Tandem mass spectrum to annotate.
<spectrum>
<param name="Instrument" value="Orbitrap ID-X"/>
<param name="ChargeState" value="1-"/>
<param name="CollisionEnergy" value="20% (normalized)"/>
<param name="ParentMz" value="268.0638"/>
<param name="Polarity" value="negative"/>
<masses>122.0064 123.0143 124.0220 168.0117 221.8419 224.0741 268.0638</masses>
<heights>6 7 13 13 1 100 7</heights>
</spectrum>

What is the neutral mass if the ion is [M-H]-? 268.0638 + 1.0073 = 269.0711 Da.
Tolerance 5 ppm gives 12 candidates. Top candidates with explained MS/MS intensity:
C7H16ClN5O2S -0.9 ppm, 14%
C13H16FNS2 +1.0 ppm, 19%
C10H17F2NOS2 -3.3 ppm, 14%
C12H15NO4S -4.1 ppm, 99%
C10H14F3NO2S +5.0 ppm, 28%
m/z 224.0741 -> C11H14NO2S- (from C12H15NO4S); no match within C10H14F3NO2S.
Record: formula C12H15NO4S; mass accuracy -4.1 ppm; RDBE 6; chosen by fragment support.
Can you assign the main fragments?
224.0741 C11H14NO2S-, loss of carbon dioxide (CO2)
168.0117 C7H6NO2S-, loss of C5H8O2 (Boc group as isobutene + CO2)
124.0220 C6H6NS-, loss of C6H8O4
123.0143 C6H5NS-, loss of C6H9O4
122.0064 C6H4NS-, loss of C6H10O4
Substructures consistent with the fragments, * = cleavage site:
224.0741 *c1cc2c(s1)CCN2C(=O)OC(C)(C)C
168.0117 *N1CCc2sc(C(=O)O)cc21
124.0220 *c1cc2c(s1)CCN2*
123.0143 *c1cc2c(s1)CCN2*
The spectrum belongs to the C12H15NO4S compound CC(C)(C)OC(=O)N1CCc2sc(C(=O)O)cc21.
